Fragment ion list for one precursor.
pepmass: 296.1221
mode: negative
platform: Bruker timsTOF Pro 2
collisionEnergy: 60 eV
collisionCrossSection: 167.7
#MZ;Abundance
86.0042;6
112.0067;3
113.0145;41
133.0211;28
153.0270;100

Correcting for [M-H]-, the parent compound comes out at 296.1221 + 1.0073 = 297.1294 Da.
Tolerance 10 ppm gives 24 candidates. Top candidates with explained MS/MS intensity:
C15H21FNO2P -0.1 ppm, 100%
C9H15N9O3 -1.4 ppm, 83%
C14H17F2N3O2 +1.7 ppm, 100%
C13H22ClF2NO2 -4.5 ppm, 100%
C14H20FN3OS -5.8 ppm, 100%
Tied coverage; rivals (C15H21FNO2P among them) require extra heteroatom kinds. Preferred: C14H17F2N3O2, +1.7 ppm, RDBE 7.
Candidate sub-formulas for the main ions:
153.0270 C7H3F2N2-, loss of C7H13NO2
133.0211 C7H2FN2-, loss of C7H14FNO2
113.0145 C7HN2-, loss of C7H15F2NO2
Explained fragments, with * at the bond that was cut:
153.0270 *n1cnc2cc(F)c(F)cc21
Best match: CCONC(=O)C(C(C)C)n1cnc2cc(F)c(F)cc21 [C14H17F2N3O2]
Alternative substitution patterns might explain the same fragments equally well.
